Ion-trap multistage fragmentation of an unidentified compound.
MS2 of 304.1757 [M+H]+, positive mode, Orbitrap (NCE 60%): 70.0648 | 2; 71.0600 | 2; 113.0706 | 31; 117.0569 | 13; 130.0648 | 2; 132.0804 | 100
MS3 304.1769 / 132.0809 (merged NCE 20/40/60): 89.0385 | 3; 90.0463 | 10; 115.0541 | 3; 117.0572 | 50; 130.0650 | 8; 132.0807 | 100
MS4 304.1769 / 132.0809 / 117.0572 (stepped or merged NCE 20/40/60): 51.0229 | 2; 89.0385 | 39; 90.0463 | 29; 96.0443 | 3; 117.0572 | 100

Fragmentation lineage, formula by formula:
C15H22N5O2+, minus C6H12N4O2 gives C9H10N+, minus CH3 gives C8H7N+
formula	C15H21N5O2
smiles	O=C(NCCN1CCNC1=O)NC1CCCc2cccnc21
